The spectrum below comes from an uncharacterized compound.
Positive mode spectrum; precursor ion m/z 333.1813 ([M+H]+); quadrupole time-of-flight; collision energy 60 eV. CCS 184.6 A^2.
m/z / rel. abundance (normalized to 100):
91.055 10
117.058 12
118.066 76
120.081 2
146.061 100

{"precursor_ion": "C18H25N2O4+", "formula": "C18H24N2O4", "rdbe": "8", "smiles": "CCC(=O)N1CCc2cc(C(=O)NC(C)(C)CC(=O)OC)ccc21"}
